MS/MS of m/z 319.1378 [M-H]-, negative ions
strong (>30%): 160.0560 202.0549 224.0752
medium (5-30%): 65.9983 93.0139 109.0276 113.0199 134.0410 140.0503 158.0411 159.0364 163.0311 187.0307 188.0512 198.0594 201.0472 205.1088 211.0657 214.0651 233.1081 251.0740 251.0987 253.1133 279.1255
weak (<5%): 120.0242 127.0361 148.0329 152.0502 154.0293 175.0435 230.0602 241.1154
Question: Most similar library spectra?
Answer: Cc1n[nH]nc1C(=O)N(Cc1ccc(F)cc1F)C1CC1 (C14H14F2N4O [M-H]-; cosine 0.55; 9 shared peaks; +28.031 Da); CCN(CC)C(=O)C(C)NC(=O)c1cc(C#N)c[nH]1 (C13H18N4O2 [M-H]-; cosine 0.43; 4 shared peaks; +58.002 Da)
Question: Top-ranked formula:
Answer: C16H18F2N4O
Question: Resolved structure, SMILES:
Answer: Cc1n[nH]nc1C(=O)N(Cc1cc(F)ccc1F)C1CCCC1
Question: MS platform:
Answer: Bruker timsTOF Pro 2
Question: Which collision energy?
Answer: 40 eV
Question: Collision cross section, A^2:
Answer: 177.6
